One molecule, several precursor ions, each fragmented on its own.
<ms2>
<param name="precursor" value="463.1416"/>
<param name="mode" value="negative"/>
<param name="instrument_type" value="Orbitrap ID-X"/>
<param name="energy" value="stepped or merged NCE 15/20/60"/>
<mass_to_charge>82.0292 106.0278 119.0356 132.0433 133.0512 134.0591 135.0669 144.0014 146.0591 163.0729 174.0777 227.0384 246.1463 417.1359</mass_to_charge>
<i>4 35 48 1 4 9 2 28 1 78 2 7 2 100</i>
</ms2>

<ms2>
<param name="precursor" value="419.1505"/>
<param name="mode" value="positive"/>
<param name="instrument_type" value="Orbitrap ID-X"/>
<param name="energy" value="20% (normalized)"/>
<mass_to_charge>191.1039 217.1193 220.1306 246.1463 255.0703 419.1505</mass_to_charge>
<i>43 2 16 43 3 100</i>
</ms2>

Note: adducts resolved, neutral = 418.1434 from 463.1416 as [M+HCOO]-, 418.1432 from 419.1505 as [M+H]+.
Question: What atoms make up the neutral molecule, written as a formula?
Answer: C18H20ClFN8O
Question: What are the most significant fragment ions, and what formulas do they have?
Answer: from the [M+H]+ precursor, 246.1463 C11H16N7+; 220.1306 C9H14N7+; 191.1039 C8H11N6+
Question: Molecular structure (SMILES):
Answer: CCn1nnc2c(N3CCN(CC(=O)Nc4ccc(F)c(Cl)c4)CC3)ncnc21
